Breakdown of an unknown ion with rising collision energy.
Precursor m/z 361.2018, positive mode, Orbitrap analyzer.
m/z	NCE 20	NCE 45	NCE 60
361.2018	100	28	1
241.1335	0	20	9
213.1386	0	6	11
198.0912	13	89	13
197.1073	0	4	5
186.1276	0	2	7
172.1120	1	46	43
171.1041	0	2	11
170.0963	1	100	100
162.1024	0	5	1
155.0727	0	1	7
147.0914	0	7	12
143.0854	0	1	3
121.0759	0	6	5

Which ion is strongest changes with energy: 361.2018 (C22H25N4O+) at the low end, 170.0963 (C12H12N+) at the high end.
- Which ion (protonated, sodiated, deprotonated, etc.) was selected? [M+H]+
- Key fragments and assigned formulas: 241.1335 C15H17N2O+; 213.1386 C14H17N2+; 198.0912 C13H12NO+; 172.1120 C12H14N+; 171.1041 C12H13N+; 170.0963 C12H12N+; 147.0914 C9H11N2+
- Identify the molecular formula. C22H24N4O
- Proper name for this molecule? 2,6,8-TRIMETHYL-4-[4-(PYRIDIN-2-YL)PIPERAZINE-1-CARBONYL]QUINOLINE
- Identify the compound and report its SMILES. O=C(c1cc(C)nc2c(C)cc(C)cc12)N1CCN(c2ccccn2)CC1
